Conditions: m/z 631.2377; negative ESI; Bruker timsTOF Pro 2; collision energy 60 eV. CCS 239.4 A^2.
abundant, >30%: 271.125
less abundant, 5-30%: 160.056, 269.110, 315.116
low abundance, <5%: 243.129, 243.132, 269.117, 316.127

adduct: [2M-H]-
formula: C17H17FN2O3
rdbe: 10
smiles: Cc1nc2cc(F)ccc2cc1C(=O)N1CCCCC1C(=O)O
